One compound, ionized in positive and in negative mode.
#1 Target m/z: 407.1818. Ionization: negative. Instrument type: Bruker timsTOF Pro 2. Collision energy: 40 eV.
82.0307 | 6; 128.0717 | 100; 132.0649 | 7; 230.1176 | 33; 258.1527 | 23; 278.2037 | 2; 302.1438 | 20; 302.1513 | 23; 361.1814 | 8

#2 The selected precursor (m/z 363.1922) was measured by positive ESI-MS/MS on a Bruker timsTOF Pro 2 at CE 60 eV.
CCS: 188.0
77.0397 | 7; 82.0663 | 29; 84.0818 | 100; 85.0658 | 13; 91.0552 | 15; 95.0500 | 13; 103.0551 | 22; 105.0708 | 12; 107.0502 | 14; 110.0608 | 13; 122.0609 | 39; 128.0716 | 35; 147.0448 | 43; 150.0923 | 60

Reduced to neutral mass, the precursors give 362.1836 from 407.1818 as [M+HCOO]-, 362.1849 from 363.1922 as [M+H]+.
{"formula": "C19H26N2O5", "fragments": "from the [M+HCOO]- precursor, 361.1814 C19H25N2O5-, 302.1438 C17H20NO4-, 258.1527 C16H20NO2-, 128.0717 C6H10NO2-, 82.0307 C4H4NO-", "smiles": "CCOc1ccccc1C(CC(=O)N1CCC(C)(C(=O)O)C1)NC(C)=O"}
